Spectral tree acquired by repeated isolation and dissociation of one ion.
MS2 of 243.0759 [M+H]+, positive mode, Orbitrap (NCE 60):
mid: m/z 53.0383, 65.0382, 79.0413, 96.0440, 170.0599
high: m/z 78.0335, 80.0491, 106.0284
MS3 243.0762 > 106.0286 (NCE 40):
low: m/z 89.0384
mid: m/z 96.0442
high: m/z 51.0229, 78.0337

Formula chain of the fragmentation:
C13H11N2O3+ -(C7H7NO2)-> C6H4NO+
FORMULA	C13H10N2O3
SMILES	O=C(O)c1cccc(NC(=O)c2cccnc2)c1
